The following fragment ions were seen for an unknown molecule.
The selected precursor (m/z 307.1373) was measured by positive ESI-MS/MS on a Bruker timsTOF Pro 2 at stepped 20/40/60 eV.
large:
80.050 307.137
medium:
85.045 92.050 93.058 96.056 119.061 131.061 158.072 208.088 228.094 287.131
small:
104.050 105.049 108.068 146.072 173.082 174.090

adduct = [M+H]+
formula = C15H16F2N4O
smiles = O=C(Nc1cnn(Cc2ccncc2)c1)C1CCC(F)(F)C1
